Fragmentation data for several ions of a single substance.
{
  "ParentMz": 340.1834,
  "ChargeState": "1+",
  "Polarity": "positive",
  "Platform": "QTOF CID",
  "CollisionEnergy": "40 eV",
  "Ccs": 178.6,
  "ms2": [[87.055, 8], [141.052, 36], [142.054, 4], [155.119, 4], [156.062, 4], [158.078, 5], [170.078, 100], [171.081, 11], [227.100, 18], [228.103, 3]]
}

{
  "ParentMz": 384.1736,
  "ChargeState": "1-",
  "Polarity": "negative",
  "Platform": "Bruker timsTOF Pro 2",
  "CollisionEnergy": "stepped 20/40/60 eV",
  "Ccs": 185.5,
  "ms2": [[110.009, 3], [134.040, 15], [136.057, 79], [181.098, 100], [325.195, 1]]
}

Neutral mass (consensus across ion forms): 339.1761 from 340.1834 as [M+H]+; 339.1754 from 384.1736 as [M+HCOO]-
Q: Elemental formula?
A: C17H23F2N3O2
Q: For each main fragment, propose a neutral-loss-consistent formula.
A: from the [M+HCOO]- precursor, 181.098 C9H13N2O2-, 136.057 C8H7FN-, 134.040 C8H5FN-
Q: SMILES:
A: NC(=O)CN(CC(=O)NCCc1c(F)cccc1F)C1CCCC1
